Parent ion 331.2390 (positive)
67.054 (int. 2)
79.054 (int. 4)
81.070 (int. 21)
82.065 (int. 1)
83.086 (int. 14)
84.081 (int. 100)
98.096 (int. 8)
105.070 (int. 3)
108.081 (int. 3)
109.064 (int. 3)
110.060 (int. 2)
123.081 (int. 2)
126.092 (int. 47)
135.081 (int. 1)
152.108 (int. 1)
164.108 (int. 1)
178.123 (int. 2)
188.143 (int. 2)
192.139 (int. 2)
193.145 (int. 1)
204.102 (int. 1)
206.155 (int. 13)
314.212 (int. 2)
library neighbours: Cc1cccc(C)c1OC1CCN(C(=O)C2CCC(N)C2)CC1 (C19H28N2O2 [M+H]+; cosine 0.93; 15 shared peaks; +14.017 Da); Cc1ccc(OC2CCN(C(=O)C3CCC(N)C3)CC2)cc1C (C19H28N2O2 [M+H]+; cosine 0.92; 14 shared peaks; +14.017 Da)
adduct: [M+H]+
candidate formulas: C17H31FN2O3 (-0.4 ppm), C13H30N8S (+0.9 ppm), C20H30N2O2 (+3.0 ppm); 13 CHNOPSFCl formulas within 10 ppm
formula: C20H30N2O2
smiles: Cc1cccc(C)c1OC1CCN(C(=O)C2CCCC(N)C2)CC1
instrument: Bruker timsTOF Pro 2
collision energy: 40 eV
ccs: 189.6
